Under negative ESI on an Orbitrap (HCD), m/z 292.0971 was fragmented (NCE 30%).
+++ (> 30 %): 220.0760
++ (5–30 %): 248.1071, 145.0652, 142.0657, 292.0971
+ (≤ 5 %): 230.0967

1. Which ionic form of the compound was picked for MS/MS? [M-H]-
2. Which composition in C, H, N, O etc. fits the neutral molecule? C18H15NO3
3. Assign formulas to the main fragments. 248.1071 C17H14NO-, 230.0967 C17H12N-, 220.0760 C15H10NO-, 142.0657 C10H8N-
4. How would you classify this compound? Oxazoles
5. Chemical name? oxaprozin
6. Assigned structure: O=C(O)CCc1nc(-c2ccccc2)c(-c2ccccc2)o1
